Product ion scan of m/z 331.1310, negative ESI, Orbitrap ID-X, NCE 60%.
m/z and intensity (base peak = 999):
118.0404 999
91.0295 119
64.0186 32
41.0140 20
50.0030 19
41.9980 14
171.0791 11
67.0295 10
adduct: [M-H]-
formula: C18H16N6O
groups: amide; benzene ring; pyridine; pyrazole
smiles: Cc1cc(C)n(-c2ccc(NC(=O)c3[nH]nc4ncccc34)cc2)n1
